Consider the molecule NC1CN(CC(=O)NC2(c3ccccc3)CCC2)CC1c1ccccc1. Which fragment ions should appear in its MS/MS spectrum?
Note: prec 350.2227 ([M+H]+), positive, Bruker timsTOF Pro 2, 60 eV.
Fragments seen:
strong (>30%): 91.055 [C7H7+] 103.055 [C8H7+]
medium (5-30%): 77.039 [C6H5+] 115.055 [C9H7+] 116.063 [C9H8+] 128.062 [C10H8+] 129.071 [C10H9+] 131.086 [C10H11+] 132.082 [C9H10N+] 146.097 [C10H12N+] 158.097 [C11H12N+]
Collision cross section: 190.0
